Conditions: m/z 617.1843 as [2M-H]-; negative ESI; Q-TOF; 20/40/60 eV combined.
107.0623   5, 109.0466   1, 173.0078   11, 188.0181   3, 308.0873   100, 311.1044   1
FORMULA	C14H16FN3O2S
FRAGMENTS	308.0873 C14H15FN3O2S-, 173.0078 C7H6FO2S-
SMILES	Cc1cc(S(=O)(=O)N2CCC(c3ncc[nH]3)C2)ccc1F
